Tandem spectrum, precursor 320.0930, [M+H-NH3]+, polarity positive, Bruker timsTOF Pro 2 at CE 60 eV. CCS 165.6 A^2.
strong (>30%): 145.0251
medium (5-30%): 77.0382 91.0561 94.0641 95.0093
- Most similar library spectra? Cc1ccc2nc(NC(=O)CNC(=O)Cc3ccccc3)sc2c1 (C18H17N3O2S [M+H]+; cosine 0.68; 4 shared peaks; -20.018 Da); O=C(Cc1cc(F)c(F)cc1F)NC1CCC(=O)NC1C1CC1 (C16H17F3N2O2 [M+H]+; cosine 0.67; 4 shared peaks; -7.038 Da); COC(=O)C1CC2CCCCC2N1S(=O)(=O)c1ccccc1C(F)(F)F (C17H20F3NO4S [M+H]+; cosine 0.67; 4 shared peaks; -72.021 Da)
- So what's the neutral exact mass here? 336.1119
- Formula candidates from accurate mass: C14H19F3N2O2S (+1.0 ppm), C16H20ClF3O2 (+5.6 ppm), C11H23F3N2O2S2 (-9.0 ppm); 80 CHNOPSFCl formulas within 10 ppm
- Proposed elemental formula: C14H19F3N2O2S
- formula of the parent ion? C14H17F3NO2S+
- For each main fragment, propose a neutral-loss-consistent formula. 145.0251 C7H4F3+; 94.0641 C6H8N+; 77.0382 C6H5+
- Fragment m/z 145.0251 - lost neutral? C7H13NO2S
- Best-matching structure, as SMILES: CC(N)C1CCCN(S(=O)(=O)c2ccc(C(F)(F)F)cc2)C1
- What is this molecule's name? 1-{1-[4-(trifluoromethyl)benzenesulfonyl]piperidin-3-yl}ethan-1-amine
